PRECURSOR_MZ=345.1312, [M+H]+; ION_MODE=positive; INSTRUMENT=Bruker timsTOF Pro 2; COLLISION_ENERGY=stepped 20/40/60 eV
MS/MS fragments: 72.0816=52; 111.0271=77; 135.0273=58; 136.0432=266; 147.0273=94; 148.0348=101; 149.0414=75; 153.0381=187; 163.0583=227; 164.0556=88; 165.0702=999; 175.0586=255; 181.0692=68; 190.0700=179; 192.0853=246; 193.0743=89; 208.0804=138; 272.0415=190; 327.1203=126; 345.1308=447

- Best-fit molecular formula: C15H24N2O3S2
- Structural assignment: CCN(CC)S(=O)(=O)N1CCC2(CC1)OCCc1ccsc12
